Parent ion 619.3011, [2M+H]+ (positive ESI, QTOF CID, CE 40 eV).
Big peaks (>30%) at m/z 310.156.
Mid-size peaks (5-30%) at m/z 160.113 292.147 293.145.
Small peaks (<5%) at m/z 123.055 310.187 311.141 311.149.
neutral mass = 309.1477
formula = C18H19N3O2
smiles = Cc1ccc(N2CCCC(NC(=O)c3ccncc3)C2=O)cc1
name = N-[1-(4-methylphenyl)-2-oxopiperidin-3-yl]pyridine-4-carboxamide
